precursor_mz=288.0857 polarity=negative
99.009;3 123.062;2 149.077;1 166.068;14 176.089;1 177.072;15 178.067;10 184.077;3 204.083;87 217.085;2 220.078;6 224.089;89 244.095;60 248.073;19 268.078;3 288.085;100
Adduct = [M-H]-
Candidate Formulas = C13H14F3NO3 (+1.4 ppm), C8H12FN7O4 (-1.7 ppm), C16H16FNOS (-2.4 ppm), C8H15ClF3N5O (+4.3 ppm); 38 CHNOPSFCl formulas within 10 ppm
Formula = C13H14F3NO3
Precursor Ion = C13H13F3NO3-
Fragments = 248.073 C13H11FNO3-, 244.095 C12H13F3NO-, 224.089 C12H12F2NO-, 204.083 C12H11FNO-, 177.072 C11H10FO-
Neutral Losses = CO2 (carbon dioxide) to 244.095
Groups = carboxylic acid, amide, benzene ring, aryl fluoride
Smiles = c1(C)cc(C(=O)NC(CC(F)F)C(=O)O)cc(C)c1F
Name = 4,4-difluoro-2-[(4-fluoro-3,5-dimethylphenyl)formamido]butanoic acid
Instrument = Bruker timsTOF Pro 2
Collision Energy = 20 eV
Ccs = 167.6
